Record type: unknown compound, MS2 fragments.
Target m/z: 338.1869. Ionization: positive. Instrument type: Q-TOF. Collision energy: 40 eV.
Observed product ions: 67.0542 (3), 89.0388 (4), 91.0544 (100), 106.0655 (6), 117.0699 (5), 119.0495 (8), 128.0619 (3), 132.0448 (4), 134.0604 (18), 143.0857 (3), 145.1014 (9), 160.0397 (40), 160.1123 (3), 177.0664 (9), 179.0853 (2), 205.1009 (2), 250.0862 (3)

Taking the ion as [M+H]+, the neutral mass is 338.1869 - 1.0073 = 337.1796 Da.
For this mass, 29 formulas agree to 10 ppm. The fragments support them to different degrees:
C17H24FN3O3 -1.6 ppm, 97%
C20H23N3O2 +1.8 ppm, 100%
C17H27N3O2S -8.2 ppm, 99%
C20H23N3O2 was retained as the molecular formula: +1.8 ppm, RDBE 11, best fragment agreement.
Fragment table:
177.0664 C9H9N2O2+, loss of C11H15N
160.0397 C9H6NO2+, loss of C11H18N2
145.1014 C11H13+, loss of C9H11N3O2
134.0604 C8H8NO+, loss of C12H16N2O
119.0495 C8H7O+, loss of C12H17N3O
117.0699 C9H9+, loss of C11H15N3O2
106.0655 C7H8N+, loss of C13H16N2O2
91.0544 C7H7+, loss of C13H17N3O2; benzyl/tropylium
89.0388 C7H5+, loss of C13H19N3O2
These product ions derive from c1ccccc1C1(CNC(=O)NCc2cccc(C(N)=O)c2)CCC1, molecular formula C20H23N3O2.
